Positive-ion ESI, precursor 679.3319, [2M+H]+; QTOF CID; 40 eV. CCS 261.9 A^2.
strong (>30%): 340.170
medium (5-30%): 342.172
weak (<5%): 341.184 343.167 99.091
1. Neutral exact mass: 339.1617
2. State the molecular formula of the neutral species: C16H25N3O3S
3. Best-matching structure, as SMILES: CN1CCN(S(=O)(=O)c2cccc(NC(=O)C(C)(C)C)c2)CC1
